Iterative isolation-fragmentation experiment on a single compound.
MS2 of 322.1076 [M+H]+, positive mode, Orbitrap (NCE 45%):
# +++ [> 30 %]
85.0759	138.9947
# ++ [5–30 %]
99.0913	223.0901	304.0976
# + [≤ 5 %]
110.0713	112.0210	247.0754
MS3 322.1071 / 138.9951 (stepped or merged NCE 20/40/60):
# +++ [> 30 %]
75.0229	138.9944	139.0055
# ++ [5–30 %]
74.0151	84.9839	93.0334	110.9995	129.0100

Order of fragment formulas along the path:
C14H17ClN5O2+, minus C7H13N5O gives C7H4ClO+
- Molecular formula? C14H16ClN5O2
- Canonical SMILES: COc1nc(CNC(=O)c2ccccc2Cl)nc(N(C)C)n1
